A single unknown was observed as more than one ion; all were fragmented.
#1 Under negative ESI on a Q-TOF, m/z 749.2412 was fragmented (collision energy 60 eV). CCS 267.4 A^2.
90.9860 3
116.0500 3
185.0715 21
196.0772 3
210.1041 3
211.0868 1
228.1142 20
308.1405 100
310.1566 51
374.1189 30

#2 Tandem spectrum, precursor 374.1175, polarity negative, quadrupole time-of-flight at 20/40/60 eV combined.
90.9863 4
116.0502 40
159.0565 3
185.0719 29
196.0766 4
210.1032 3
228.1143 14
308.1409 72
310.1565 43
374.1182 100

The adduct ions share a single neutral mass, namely 375.1242 from 749.2412 as [2M-H]-, 375.1248 from 374.1175 as [M-H]-.
Write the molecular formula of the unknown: C18H21N3O4S
Q: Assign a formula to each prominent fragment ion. from the [M-H]- precursor, 310.1565 C18H20N3O2-; 308.1409 C18H18N3O2-; 228.1143 C13H14N3O-; 185.0719 C11H9N2O-; 116.0502 C8H6N-
Tentative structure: O=C(c1cc2ccccc2[nH]1)N1CCN(C(=O)C2CCS(=O)(=O)C2)CC1
